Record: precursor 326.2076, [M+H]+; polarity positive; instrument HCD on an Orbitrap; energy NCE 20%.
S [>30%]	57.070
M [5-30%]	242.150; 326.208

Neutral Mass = 325.2002
Candidate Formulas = C16H27N3O4 (+0.5 ppm), C16H33ClFNS (-0.9 ppm), C14H29F2N3OS (+1.2 ppm); 11 CHNOPSFCl formulas within 5 ppm
Formula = C16H27N3O4
Fragments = 242.150 C11H20N3O3+; 57.070 C4H9+
Smiles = COCCN1C(=O)CN(C2CCN(C(=O)C(C)(C)C)CC2)C1=O
Name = 1-[1-(2,2-dimethylpropanoyl)piperidin-4-yl]-3-(2-methoxyethyl)imidazolidine-2,4-dione
